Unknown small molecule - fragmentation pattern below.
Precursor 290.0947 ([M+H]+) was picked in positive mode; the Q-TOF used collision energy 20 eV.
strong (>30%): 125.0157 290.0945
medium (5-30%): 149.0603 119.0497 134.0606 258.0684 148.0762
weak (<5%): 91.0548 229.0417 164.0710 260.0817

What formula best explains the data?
C16H16ClNO2
Propose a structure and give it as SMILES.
C(OC)c1cccc(C(=O)NCc2cccc(Cl)c2)c1
